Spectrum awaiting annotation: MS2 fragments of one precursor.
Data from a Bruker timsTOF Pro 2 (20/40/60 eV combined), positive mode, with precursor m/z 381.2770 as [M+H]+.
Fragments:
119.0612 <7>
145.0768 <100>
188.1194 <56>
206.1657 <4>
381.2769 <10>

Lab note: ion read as [M+H]+, so M = 381.2770 - 1.0073 = 380.2697 Da.
27 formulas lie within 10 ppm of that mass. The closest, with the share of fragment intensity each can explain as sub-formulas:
C19H33FN6O -0.7 ppm, 100%
C22H32N6 +2.3 ppm, 100%
C19H36N6S -6.6 ppm, 100%
C22H37FN2S +9.4 ppm, 64%
Result: C22H32N6 (+2.3 ppm, RDBE 10). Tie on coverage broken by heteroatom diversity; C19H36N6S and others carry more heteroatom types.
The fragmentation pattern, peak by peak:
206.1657 C12H20N3+, loss of C10H13N3
188.1194 C11H14N3+, loss of C11H19N3
145.0768 C9H9N2+, loss of C13H24N4
119.0612 C7H7N2+, loss of C15H26N4
Substructure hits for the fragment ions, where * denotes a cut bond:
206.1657 *CC1CCCN(CC)C1c1cnn(C)c1
188.1194 *CN(C)Cc1cn2cc(C)ccc2n1
145.0768 *Cc1cn2cc(C)ccc2n1
119.0612 *c1ccc2nc(*)cn2c1
Structure: CCN1CCCC(CN(C)Cc2cn3cc(C)ccc3n2)C1c1cnn(C)c1 (C22H32N6).
